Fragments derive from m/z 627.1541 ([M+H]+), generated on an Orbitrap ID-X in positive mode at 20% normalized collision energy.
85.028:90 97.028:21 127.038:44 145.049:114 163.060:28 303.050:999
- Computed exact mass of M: 626.1483
- From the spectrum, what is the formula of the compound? C27H30O17
- Identify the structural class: Phenylpropanoids and polyketides / Flavonoids
- Identify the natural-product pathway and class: Shikimates and Phenylpropanoids / Flavonoids
- Name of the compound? Quercetin 3-gentiobioside
- SMILES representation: O=c1c(OC2OC(COC3OC(CO)C(O)C(O)C3O)C(O)C(O)C2O)c(-c2ccc(O)c(O)c2)oc2cc(O)cc(O)c12
- Known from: Vicia faba, Vachellia tortilis, Arnica viscosa, Arnica venosa and others
